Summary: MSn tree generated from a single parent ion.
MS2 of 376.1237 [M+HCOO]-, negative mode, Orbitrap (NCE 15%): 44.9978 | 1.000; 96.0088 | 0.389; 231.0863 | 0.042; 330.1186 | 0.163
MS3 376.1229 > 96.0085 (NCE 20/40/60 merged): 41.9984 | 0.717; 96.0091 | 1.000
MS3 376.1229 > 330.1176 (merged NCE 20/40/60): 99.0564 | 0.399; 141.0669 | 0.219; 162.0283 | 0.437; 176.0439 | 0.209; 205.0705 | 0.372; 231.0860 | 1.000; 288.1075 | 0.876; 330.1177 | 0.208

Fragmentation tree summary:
C14H17F3N5O4- -(C10H15F3N4O2)-> C4H2NO2-
C14H17F3N5O4- -(CH2O2)-> C13H15F3N5O2-
Formula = C13H16F3N5O2
Smiles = CC(=O)NCC(=O)N1CCN(c2cc(C(F)(F)F)ncn2)CC1
